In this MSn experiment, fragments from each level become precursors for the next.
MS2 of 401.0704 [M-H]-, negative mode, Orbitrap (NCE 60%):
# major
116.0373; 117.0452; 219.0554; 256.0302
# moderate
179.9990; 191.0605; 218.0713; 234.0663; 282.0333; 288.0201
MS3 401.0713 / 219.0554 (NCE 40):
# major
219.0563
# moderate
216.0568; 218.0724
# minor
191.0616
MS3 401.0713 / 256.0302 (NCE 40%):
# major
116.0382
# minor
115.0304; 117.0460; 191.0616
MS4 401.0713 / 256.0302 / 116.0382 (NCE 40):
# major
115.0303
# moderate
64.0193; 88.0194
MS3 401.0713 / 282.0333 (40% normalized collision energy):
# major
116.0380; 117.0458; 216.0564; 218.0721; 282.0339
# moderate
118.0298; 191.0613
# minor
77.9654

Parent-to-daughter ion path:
C21H13N4O3S-, minus C8H5N2O gives C13H8N2O2S-, minus C6H4O2S gives C7H4N2-
C21H13N4O3S-, minus C7H5NO gives C14H8N3O2S-
Question: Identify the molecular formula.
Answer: C21H14N4O3S
Question: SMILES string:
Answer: N#Cc1ccc(NS(=O)(=O)c2cccc(-c3nc(-c4ccccc4)no3)c2)cc1
Question: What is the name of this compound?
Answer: N-(4-CYANOPHENYL)-3-(3-PHENYL-1,2,4-OXADIAZOL-5-YL)BENZENE-1-SULFONAMIDE
